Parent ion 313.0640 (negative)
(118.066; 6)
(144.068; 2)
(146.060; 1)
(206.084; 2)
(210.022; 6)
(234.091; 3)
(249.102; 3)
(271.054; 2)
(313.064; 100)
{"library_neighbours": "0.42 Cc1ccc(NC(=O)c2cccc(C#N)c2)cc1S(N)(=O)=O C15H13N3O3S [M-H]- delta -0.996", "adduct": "[M-H]-", "formula": "C16H14N2O3S", "fragments": "118.066 C8H8N-", "groups": "sulfonamide; benzene ring", "smiles": "Cc1onc(-c2ccccc2)c1-c1ccc(S(N)(=O)=O)cc1", "name": "Valdecoxib", "instrument": "Orbitrap ID-X", "collision_energy": "NCE 20%"}
